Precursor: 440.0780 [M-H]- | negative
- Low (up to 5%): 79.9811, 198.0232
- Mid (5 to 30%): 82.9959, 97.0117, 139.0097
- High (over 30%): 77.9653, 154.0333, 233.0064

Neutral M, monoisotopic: 441.0851
What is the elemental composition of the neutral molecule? C18H23N3O4S3
What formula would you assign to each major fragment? 154.0333 C7H8NOS-; 139.0097 C6H5NOS-; 97.0117 C5H5S-; 82.9959 C4H3S-; 77.9653 NO2S-
What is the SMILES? CN(C)C(=O)c1csc(S(=O)(=O)N2CCC(C(=O)NCc3cccs3)CC2)c1
What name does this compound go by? 1-{[4-(DIMETHYLCARBAMOYL)THIOPHEN-2-YL]SULFONYL}-N-[(THIOPHEN-2-YL)METHYL]PIPERIDINE-4-CARBOXAMIDE
Instrument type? Orbitrap ID-X
Energy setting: NCE 60
